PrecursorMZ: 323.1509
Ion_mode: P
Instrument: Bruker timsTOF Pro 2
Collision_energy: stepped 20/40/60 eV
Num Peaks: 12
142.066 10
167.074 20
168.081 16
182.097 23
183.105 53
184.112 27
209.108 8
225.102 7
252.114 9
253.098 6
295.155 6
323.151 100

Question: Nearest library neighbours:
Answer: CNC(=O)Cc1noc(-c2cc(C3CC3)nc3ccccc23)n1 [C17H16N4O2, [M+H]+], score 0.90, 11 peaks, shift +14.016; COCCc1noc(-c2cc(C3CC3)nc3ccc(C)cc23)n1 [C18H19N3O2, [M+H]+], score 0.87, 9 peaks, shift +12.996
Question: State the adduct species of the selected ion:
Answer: [M+H]+
Question: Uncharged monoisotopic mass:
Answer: 322.1430
Question: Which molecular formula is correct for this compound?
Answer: C18H18N4O2
Question: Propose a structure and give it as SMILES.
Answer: CNC(=O)Cc1noc(-c2cc(C3CC3)nc3ccc(C)cc23)n1
